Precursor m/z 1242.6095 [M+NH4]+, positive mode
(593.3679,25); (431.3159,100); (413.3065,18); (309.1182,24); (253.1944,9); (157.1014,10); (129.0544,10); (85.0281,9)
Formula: C57H92O28
Precursor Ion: C57H96NO28+
Class: Steroidal glycosides
Groups: alcohol, glycoside, steroid-type tetracycle
Smiles: CC1OC(OC2C(CO)OC(OC3CCC4(C)C(=CCC5C4CCC4(C)C5CC5OC6(CCC(C)(COC7OC(CO)C(O)C(O)C7O)O6)C(C)C54)C3)C(OC3OC(CO)C(O)C(OC4OC(CO)C(O)C(O)C4O)C3O)C2O)C(O)C(O)C1O
Instrument: Orbitrap ID-X
Collision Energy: merged NCE 15/20/60
